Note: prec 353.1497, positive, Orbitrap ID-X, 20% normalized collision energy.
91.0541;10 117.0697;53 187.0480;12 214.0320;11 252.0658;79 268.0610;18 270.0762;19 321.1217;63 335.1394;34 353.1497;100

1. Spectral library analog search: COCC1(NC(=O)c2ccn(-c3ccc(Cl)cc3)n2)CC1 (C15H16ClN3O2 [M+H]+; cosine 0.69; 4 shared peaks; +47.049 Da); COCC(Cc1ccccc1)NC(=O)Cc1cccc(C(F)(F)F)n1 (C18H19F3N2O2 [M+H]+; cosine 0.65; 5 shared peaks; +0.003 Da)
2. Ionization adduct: [M+H]+
3. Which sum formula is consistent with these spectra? C20H20N2O4
4. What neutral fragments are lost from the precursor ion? H2O (water) to 335.1394
5. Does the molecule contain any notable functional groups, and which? carboxylic acid, amide, benzene ring, piperidine
6. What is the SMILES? C1CCCCN1C(=O)c1cccc(NC(=O)c2cccc(C(=O)O)c2)c1
